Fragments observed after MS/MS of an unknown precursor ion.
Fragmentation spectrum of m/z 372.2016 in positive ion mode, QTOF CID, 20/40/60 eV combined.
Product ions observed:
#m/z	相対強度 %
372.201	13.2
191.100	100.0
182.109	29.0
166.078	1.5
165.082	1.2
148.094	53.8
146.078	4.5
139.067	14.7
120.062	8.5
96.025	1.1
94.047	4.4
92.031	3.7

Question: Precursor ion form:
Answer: [M+H]+
Question: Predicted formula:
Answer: C17H24F3N5O
Question: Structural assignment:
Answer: O=C(NCC1CCCN1CC(F)F)N1CCN(c2ncccc2F)CC1
